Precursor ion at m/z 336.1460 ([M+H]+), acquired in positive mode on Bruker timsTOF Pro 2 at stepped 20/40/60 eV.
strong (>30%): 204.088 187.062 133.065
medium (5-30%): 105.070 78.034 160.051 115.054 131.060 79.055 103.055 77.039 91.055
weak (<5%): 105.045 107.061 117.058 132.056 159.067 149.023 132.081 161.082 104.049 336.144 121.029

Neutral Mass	335.1382
Precursor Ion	C18H18N5O2+
Fragments	204.088 C9H10N5O+; 187.062 C9H7N4O+; 133.065 C9H9O+; 131.060 C8H7N2+; 115.054 C9H7+; 105.070 C8H9+; 79.055 C6H7+; 78.034 C5H4N+
Diagnostic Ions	91.055 = benzyl/tropylium; 77.039 = phenyl
Formula	C18H17N5O2
Rdbe	13
Groups	alcohol, urea, benzene ring, pyridine, pyrazole
Smiles	n1cc(NC(=O)NC2c3ccccc3CC2O)cn1-c1ccccn1
